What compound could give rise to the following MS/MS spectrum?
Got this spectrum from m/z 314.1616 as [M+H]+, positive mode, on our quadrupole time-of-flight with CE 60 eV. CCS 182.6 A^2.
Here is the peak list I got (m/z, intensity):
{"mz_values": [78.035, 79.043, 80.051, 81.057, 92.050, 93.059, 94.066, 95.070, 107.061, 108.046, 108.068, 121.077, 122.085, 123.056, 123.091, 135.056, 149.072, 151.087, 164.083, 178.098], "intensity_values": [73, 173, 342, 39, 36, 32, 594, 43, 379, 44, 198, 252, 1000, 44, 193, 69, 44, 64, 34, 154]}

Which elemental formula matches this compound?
C16H19N5O2
Name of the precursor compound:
7-[2-(dimethylamino)pyridine-4-carbonyl]-3-methyl-3H,4H,5H,6H,7H,8H-pyrido[3,4-d]pyrimidin-4-one
Please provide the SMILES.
CN(C)c1cc(C(=O)N2CCc3c(ncn(C)c3=O)C2)ccn1
